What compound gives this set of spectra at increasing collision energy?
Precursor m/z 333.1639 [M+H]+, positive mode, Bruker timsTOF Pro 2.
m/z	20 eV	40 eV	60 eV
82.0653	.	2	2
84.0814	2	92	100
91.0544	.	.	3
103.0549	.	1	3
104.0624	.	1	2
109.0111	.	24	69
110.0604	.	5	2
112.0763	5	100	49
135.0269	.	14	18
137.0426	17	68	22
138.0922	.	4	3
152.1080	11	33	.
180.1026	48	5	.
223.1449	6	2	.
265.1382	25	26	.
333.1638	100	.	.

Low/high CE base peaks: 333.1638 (C18H25N2O2S+) / 84.0814 (C5H10N+).
FRAGMENTS: 265.1382 C14H21N2OS+, 180.1026 C10H14NO2+, 152.1080 C9H14NO+, 137.0426 C8H9S+, 135.0269 C8H7S+, 112.0763 C6H10NO+, 109.0111 C6H5S+, 84.0814 C5H10N+
FORMULA: C18H24N2O2S
SMILES: O=C(NCCSc1ccccc1)C1CCCN(C(=O)C2CC2)C1
